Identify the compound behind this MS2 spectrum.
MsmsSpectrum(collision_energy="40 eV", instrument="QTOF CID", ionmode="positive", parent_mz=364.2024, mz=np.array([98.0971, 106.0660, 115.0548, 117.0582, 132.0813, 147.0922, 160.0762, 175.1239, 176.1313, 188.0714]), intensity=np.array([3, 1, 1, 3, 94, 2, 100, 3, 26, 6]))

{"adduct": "[M+H]+", "neutral_mass": "363.1947", "precursor_ion": "C22H26N3O2+", "fragments": "188.0714 C11H10NO2+, 176.1313 C11H16N2+, 160.0762 C10H10NO+, 132.0813 C9H10N+, 117.0582 C8H7N+, 98.0971 C6H12N+", "formula": "C22H25N3O2", "rdbe": "12", "groups": "amide; lactam; benzene ring; pyridine", "smiles": "O=C1CCc2ccccc2N1CC(=O)N1CCCCCC1c1ccncc1"}
